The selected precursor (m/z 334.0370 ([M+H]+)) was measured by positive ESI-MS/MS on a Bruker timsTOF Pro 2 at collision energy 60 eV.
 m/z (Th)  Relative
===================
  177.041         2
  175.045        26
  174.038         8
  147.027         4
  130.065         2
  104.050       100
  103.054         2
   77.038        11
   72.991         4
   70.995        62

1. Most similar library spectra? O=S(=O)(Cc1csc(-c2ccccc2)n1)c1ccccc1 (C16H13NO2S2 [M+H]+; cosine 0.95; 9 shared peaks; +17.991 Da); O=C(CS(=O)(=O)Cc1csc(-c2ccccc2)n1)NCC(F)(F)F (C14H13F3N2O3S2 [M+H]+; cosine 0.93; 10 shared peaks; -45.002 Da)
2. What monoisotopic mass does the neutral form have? 333.0293
3. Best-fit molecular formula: C16H12FNO2S2
4. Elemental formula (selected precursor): C16H13FNO2S2+
5. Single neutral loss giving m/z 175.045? C6H4FO2S
6. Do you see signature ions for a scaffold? 77.038 = phenyl
7. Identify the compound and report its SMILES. c1(-c2ccccc2)nc(CS(=O)(=O)c2ccc(F)cc2)cs1
